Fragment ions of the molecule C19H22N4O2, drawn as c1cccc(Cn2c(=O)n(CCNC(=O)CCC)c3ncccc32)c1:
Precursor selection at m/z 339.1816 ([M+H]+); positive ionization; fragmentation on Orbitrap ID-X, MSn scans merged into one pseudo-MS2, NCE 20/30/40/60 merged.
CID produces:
large [over 30%]: 91.0540, 252.1131, 269.1397, 339.1808 | medium [5 to 30%]: 65.0385, 114.0912, 226.0975 | small [up to 5%]: 43.0542
